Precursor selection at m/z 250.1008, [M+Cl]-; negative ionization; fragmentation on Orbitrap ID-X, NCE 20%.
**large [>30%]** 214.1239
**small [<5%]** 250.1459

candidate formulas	C14H17NO (+1.8 ppm), C11H18FNO2 (-3.5 ppm)
formula	C14H17NO
neutral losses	ClH (hydrogen chloride) to 214.1239
smiles	CCCCCc1cc(=O)c2ccccc2[nH]1
name	2-Pentyl-1H-quinolin-4-one
